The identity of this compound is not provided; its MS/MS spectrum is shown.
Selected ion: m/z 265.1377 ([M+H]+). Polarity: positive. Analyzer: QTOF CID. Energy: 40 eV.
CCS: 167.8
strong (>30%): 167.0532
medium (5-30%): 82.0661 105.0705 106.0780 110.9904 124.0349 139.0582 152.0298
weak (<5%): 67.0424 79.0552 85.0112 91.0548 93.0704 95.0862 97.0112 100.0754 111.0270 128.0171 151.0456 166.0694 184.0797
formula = C14H20N2OS
smiles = CCC(CC#N)NC(=O)c1ccc(C(C)(C)C)s1
name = 5-tert-butyl-N-(1-cyanobutan-2-yl)thiophene-2-carboxamide
